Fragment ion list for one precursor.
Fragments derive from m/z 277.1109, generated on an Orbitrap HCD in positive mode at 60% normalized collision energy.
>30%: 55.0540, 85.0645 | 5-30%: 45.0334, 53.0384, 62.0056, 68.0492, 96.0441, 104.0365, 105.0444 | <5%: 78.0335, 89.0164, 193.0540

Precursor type [M+H]+; M(neutral) = 277.1109 - 1.0073 = 276.1036 Da.
Formula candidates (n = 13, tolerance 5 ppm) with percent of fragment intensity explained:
C10H14F2N4O3 +0.8 ppm, 96%
C15H17ClN2O +2.5 ppm, 94%
C13H16N4OS -3.1 ppm, 100%
With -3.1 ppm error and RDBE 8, C13H16N4OS fits the fragments better than the alternatives.
Fragments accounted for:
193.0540 C8H9N4S+, loss of C5H8O
96.0441 C5H6NO+, loss of C8H11N3S
85.0645 C5H9O+, loss of C8H8N4S
78.0335 C5H4N+, loss of C8H13N3OS
68.0492 C4H6N+, loss of C9H11N3OS
55.0540 C4H7+, loss of C9H10N4OS
53.0384 C4H5+, loss of C9H12N4OS
45.0334 C2H5O+, loss of C11H12N4S
Substructure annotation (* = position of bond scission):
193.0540 *N(C)c1nnc(-c2ccccn2)s1
85.0645 *C1CC(OC)C1
78.0335 *c1ccccn1
55.0540 *C1CC(*)C1
The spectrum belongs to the C13H16N4OS compound COC1CC(N(C)c2nnc(-c3ccccn3)s2)C1.
